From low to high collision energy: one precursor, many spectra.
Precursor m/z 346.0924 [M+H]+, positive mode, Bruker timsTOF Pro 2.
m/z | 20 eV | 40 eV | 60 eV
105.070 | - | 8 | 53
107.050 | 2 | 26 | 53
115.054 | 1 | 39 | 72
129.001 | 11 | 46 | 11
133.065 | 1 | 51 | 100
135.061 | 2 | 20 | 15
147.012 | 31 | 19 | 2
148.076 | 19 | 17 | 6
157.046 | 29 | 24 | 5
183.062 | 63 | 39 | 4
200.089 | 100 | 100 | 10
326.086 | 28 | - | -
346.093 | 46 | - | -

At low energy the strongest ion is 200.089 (C10H12F2NO+), but at high energy 133.065 (C9H9O+) outgrows it.
fragments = 326.086 C15H17FNO4S+, 200.089 C10H12F2NO+, 183.062 C10H9F2O+, 157.046 C8H7F2O+, 135.061 C9H8F+, 133.065 C9H9O+, 129.001 C5H5O2S+, 115.054 C9H7+
formula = C15H17F2NO4S
smiles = C(F)(F)Oc1ccc(C2CC2NC(=O)C2CCS(=O)(=O)C2)cc1
